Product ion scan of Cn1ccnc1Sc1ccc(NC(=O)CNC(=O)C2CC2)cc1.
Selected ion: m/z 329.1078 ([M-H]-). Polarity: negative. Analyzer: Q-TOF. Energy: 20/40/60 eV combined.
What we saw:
strong (>30%): 329.1088 204.0605 123.0148
medium (5-30%): 124.0399 189.0365
weak (<5%): 150.0011 122.0068 261.0816
CCS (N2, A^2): 188.6
